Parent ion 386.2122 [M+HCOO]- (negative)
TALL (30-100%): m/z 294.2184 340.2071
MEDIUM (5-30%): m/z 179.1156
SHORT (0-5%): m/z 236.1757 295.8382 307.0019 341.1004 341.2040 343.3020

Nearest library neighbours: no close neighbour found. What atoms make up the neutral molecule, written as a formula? C17H31N3O2S. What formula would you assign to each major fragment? 340.2071 C17H30N3O2S-; 294.2184 C16H28N3O2-; 236.1757 C13H22N3O-. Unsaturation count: 4. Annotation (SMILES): CC1(C)CN(C2(CNC(=O)C3CSCN3)CCCCC2)CCO1. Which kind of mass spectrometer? Bruker timsTOF Pro 2. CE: stepped 20/40/60 eV. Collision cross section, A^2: 195.2.
